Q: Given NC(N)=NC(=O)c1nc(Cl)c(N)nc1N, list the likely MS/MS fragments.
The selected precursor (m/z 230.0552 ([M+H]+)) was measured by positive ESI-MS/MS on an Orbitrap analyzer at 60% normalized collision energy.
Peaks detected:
m/z = 189.0174 h = 5
m/z = 171.0069 h = 3 label = C5H4ClN4O+
m/z = 161.0225 h = 23
m/z = 143.0119 h = 4 label = C4H4ClN4+
m/z = 116.0010 h = 100
m/z = 108.0430 h = 13 label = C4H4N4+
m/z = 100.9901 h = 8
m/z = 88.9900 h = 11
m/z = 63.9948 h = 16
m/z = 61.9792 h = 5
m/z = 60.0556 h = 70 label = CH6N3+
m/z = 43.0291 h = 17 label = CH3N2+
